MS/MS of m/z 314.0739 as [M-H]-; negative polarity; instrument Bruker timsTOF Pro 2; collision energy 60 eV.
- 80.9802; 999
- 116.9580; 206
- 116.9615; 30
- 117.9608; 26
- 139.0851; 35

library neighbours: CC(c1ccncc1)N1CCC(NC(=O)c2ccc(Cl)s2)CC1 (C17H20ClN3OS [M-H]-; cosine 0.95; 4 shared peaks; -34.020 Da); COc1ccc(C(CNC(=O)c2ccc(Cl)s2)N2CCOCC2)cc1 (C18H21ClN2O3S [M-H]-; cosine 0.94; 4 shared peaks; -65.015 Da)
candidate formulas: C13H18ClN3O2S (+1.1 ppm), C9H8F3N9O (+2.5 ppm), C8H12F3N5O5 (+6.7 ppm); 57 CHNOPSFCl formulas within 10 ppm
formula: C13H18ClN3O2S
fragments: 139.0851 C7H11N2O-; 116.9580 C4H2ClS-; 80.9802 C4HS-
smiles: C(=O)(NC1CCN(CC(=O)NC)CC1)c1ccc(Cl)s1
